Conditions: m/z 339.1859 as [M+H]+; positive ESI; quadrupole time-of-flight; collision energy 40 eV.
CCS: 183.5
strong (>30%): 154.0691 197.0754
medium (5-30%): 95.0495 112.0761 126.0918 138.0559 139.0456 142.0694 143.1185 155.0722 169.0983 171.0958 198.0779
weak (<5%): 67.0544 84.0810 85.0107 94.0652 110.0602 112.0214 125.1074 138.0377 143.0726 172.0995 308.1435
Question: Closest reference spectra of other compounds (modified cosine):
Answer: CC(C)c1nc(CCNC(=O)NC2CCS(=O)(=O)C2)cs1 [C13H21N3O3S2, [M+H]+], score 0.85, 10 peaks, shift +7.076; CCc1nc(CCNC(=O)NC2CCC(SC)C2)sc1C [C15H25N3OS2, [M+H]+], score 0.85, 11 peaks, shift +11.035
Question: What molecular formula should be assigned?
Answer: C16H26N4O2S
Question: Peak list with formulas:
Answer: 197.0754 C9H13N2OS+, 154.0691 C8H12NS+, 112.0761 C6H10NO+
Question: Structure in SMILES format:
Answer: CNC(=O)C1CCCC1NC(=O)NCCc1csc(C(C)C)n1
